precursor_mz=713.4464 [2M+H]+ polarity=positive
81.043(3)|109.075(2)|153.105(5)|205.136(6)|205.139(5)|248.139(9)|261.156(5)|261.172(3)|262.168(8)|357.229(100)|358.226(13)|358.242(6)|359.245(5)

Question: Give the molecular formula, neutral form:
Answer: C20H28N4O2
Question: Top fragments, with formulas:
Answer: 357.229 C20H29N4O2+; 261.172 C14H21N4O+; 248.139 C13H18N3O2+
Question: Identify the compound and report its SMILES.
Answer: CCn1ccnc1CN(C(=O)c1oc(C)cc1C)C1CC12CCNCC2
Question: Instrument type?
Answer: Bruker timsTOF Pro 2
Question: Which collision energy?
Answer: 40 eV
